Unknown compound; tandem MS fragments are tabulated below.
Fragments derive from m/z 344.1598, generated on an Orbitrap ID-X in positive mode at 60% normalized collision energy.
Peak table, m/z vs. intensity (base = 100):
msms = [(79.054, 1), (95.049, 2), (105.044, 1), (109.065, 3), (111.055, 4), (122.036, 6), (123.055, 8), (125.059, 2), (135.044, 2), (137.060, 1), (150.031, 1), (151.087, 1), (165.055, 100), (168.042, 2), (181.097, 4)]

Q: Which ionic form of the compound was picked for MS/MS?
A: [M+H]+
Q: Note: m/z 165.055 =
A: C9H9O3+
Q: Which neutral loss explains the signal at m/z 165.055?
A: C9H13N3O
Q: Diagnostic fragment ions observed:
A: 135.044 = methylenedioxybenzyl or methoxybenzoyl
Q: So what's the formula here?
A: C18H21N3O4
Q: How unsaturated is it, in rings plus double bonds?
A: 10
Q: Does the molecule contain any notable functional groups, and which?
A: amide, methoxy, benzene ring
Q: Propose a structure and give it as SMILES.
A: n1c(C)ccc(=O)n1CC1CN(C(=O)c2ccc(OC)cc2OC)C1
